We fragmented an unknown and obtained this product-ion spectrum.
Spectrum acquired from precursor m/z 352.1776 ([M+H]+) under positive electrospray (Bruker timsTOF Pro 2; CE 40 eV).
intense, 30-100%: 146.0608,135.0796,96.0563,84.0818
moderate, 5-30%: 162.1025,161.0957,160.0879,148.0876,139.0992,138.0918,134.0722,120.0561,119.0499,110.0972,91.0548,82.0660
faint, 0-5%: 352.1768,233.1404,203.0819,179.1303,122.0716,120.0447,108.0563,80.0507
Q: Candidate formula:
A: C19H21N5O2
Q: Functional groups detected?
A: amide, nitrile, benzene ring, piperidine
Q: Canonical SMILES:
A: CC(Oc1ccccc1C#N)C(=O)N1CCC(Nc2cccnn2)CC1
